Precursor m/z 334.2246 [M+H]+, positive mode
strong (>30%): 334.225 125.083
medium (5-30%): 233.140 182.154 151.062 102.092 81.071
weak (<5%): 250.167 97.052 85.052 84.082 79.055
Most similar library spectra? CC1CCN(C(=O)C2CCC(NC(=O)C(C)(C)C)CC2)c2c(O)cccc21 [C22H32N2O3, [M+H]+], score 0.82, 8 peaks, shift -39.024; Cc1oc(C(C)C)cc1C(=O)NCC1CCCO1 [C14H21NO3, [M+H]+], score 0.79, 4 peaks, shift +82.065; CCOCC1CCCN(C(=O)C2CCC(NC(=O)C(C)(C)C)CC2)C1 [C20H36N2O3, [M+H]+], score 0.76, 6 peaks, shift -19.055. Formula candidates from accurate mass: C17H27N5O2 (+2.5 ppm), C16H32ClN3O2 (-2.9 ppm), C16H31NO6 (+6.6 ppm); 13 CHNOPSFCl formulas within 10 ppm. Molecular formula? C17H27N5O2. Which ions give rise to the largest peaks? 250.167 C12H20N5O+, 233.140 C12H17N4O+, 182.154 C11H20NO+, 151.062 C6H7N4O+, 125.083 C5H9N4+, 102.092 C5H12NO+, 81.071 C6H9+, 79.055 C6H7+. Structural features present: amide. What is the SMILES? CC(C)(C)C(=O)NC1CCC(C(=O)Nc2nncn2C2CC2)CC1. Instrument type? Bruker timsTOF Pro 2. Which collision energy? stepped 20/40/60 eV. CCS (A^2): 186.9.
